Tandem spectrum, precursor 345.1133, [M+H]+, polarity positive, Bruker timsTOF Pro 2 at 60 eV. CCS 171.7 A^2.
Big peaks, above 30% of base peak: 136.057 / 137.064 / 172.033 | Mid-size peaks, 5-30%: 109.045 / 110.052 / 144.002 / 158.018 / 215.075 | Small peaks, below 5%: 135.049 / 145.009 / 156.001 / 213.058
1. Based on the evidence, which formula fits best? C14H18ClFN4O3
2. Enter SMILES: NC(=O)NC(CO)C(=O)N1CCN(c2ccc(F)cc2Cl)CC1
3. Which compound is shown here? {1-[4-(2-chloro-4-fluorophenyl)piperazin-1-yl]-3-hydroxy-1-oxopropan-2-yl}urea
